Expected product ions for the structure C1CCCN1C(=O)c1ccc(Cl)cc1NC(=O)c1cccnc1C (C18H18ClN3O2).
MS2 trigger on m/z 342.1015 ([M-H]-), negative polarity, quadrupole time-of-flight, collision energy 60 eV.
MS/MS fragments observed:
strong (>30%): 92.051 [C6H6N-] 126.012 [C6H5ClN-]
medium (5-30%): 154.007 [C7H5ClNO-] 164.996 168.044 179.003 [C8H4ClN2O-] 187.087 [C11H11N2O-] 223.067 [C11H12ClN2O-]
weak (<5%): 90.034 [C6H4N-] 126.992 151.992 [C7H3ClNO-] 170.058 194.046 196.037 270.046 [C14H9ClN3O-]
